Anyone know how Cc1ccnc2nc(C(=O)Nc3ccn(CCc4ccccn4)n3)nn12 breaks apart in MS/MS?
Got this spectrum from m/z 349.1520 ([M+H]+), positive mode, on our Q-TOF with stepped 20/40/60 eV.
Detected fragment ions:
78.0353 (8, C5H4N+), 106.0660 (100, C7H8N+), 135.0675 (4, C6H7N4+), 161.0467 (2, C7H5N4O+), 226.0845 (5, C10H8N7+), 244.0950 (23, C10H10N7O+), 349.1524 (36, C17H17N8O+)
CCS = 183.9
